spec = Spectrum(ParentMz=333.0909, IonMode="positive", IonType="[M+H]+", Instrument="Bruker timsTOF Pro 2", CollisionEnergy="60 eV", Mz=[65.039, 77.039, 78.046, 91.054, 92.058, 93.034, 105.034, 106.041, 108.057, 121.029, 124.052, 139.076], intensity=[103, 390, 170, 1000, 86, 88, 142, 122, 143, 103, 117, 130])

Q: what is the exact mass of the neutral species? 332.0831. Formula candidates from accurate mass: C16H16N2O4S (+1.6 ppm), C12H23F2O2PS2 (-2.7 ppm), C14H13FN6OS (-5.8 ppm); 86 CHNOPSFCl formulas within 10 ppm. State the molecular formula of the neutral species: C16H16N2O4S. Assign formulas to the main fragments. 108.057 C7H8O+, 91.054 C7H7+, 77.039 C6H5+. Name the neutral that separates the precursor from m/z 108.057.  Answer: C9H9N2O3S. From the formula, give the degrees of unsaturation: 10. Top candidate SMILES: COc1cc(S(=O)(=O)n2cnc3ccccc32)c(OC)cc1C. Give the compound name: 1-(2,5-dimethoxy-4-methylbenzenesulfonyl)-1H-1,3-benzodiazole.
